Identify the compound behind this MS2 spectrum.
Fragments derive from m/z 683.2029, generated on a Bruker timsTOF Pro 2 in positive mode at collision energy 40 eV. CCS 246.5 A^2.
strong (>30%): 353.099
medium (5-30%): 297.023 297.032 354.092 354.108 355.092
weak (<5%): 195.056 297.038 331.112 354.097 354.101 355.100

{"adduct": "[2M+Na]+", "neutral_mass": "330.1072", "formula": "C14H22N2O3S2", "smiles": "C(CN(C(=O)c1scnc1C1CC1)C(C)(C)C)S(C)(=O)=O"}
